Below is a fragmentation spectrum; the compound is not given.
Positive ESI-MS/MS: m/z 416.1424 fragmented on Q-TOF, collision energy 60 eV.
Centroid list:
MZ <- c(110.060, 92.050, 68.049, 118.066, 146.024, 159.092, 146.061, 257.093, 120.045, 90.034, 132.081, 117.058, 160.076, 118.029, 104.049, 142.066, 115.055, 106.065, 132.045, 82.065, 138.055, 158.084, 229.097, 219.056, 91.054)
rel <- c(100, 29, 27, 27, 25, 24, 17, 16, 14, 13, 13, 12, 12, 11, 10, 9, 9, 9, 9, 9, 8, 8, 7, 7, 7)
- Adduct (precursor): [M+H]+
- Monoisotopic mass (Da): 415.1344
- Precursor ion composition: C21H20F2N3O4+
- Neutral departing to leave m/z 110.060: C15H12F2N2O3
- Candidate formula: C21H19F2N3O4
- How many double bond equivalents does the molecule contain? 13
- Name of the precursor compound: N-[3-(difluoromethoxy)phenyl]-3-[2-(3,5-dimethyl-1,2-oxazol-4-yl)acetamido]benzamide
- Proposed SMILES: Cc1noc(C)c1CC(=O)Nc1cccc(C(=O)Nc2cccc(OC(F)F)c2)c1
